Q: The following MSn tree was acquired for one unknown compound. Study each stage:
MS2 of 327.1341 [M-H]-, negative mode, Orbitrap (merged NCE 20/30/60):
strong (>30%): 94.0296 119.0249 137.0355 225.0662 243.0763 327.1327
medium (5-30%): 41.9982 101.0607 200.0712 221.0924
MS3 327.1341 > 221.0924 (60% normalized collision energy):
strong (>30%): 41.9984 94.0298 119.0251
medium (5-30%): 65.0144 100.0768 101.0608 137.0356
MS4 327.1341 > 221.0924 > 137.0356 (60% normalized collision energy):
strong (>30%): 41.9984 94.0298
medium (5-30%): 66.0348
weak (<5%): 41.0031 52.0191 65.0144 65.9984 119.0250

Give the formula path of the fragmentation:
C18H19N2O4- -(C7H6O)-> C11H13N2O3- -(C5H8O)-> C6H5N2O2-
- Neutral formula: C18H20N2O4
- What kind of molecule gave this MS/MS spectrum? Pyridinecarboxylic acids and derivatives
- Best-matching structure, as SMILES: CC(C)CC(=O)n1cc(C(N)=O)c(=O)cc1C(O)c1ccccc1
